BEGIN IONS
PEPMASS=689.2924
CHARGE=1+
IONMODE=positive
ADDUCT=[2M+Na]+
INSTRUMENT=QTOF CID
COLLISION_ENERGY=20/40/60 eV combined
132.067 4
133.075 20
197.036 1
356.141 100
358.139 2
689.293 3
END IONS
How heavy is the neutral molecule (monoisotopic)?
333.1511
What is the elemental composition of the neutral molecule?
C17H23N3O2S
Annotated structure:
c1c(S(=O)(=O)N2CCCc3cccc(CC)c32)ncn1C(C)C
